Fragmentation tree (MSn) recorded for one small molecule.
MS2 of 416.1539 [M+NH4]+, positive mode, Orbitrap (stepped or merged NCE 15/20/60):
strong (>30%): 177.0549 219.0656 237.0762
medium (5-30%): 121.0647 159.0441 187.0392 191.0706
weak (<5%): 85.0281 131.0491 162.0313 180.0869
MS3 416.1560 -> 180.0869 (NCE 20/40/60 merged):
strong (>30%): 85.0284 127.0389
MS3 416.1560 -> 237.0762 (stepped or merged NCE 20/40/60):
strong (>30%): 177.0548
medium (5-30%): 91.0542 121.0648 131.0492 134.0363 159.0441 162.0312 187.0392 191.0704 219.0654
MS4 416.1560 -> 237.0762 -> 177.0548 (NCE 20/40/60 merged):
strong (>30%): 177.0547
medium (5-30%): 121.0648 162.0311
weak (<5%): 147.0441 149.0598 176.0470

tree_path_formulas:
C18H26NO10+ -(C6H13NO5)-> C12H13O5+ -(C2H4O2)-> C10H9O3+
FORMULA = C18H22O10
SMILES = COc1cc2occc2c(OC2OC(CO)C(O)C(O)C2O)c1CCC(=O)O
